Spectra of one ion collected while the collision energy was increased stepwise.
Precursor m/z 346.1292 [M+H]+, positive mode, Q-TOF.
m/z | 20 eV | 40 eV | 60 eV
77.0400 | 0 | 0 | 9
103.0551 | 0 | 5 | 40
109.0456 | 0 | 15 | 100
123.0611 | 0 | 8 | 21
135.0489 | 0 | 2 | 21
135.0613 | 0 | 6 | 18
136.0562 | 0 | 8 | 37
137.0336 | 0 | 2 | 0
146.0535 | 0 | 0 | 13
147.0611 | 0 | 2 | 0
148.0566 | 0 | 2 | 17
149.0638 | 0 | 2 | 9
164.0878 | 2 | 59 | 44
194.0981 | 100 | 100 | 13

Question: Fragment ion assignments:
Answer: 194.0981 C11H13FNO+, 136.0562 C8H7FN+, 135.0489 C3H5F2N4+
Question: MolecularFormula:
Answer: C14H15F4N5O
Question: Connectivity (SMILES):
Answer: Fc1ccccc1C1CN(Cc2nnnn2CC(F)(F)F)CCO1
